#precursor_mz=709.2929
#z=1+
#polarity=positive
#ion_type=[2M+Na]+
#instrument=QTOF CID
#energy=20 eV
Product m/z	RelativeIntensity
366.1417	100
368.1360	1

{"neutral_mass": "343.1508", "formula": "C16H20F3N3O2"}
